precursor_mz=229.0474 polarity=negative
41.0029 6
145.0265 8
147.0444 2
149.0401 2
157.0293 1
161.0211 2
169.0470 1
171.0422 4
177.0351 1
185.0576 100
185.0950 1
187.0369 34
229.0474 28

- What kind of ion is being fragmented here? [M-H]-
- Calculate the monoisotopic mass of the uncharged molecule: 230.0555
- Predicted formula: C11H9F3O2
- Assign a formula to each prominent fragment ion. 187.0369 C9H6F3O-; 185.0576 C10H8F3-; 171.0422 C9H6F3-; 145.0265 C7H4F3-; 41.0029 C2HO-
- Mass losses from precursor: CO2 (carbon dioxide) to 185.0576
- SMILES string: O=C(O)C1(c2cccc(C(F)(F)F)c2)CC1
- Instrument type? Orbitrap ID-X
- Energy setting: NCE 15
